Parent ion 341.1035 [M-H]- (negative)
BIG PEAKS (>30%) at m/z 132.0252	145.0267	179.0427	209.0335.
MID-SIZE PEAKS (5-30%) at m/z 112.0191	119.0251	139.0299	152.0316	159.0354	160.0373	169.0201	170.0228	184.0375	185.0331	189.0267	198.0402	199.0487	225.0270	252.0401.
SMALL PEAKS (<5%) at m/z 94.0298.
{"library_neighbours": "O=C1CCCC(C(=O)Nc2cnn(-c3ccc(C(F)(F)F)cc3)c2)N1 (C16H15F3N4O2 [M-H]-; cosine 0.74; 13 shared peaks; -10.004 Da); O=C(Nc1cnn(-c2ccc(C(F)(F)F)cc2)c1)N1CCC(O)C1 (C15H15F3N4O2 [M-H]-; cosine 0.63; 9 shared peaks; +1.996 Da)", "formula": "C15H14F4N4O", "precursor_ion": "C15H13F4N4O-", "fragments": "209.0335 C10H4F3N2-; 169.0201 C10H2FN2-; 145.0267 C7H4F3-", "groups": "amide, secondary amine, benzene ring, pyrrolidine, pyrazole, trifluoromethyl", "name": "(2R,4S)-4-fluoro-N-{1-[4-(trifluoromethyl)phenyl]-1H-pyrazol-4-yl}pyrrolidine-2-carboxamide", "smiles": "O=C(Nc1cnn(-c2ccc(C(F)(F)F)cc2)c1)C1CC(F)CN1", "instrument": "Bruker timsTOF Pro 2", "collision_energy": "60 eV", "ccs": "178.5"}
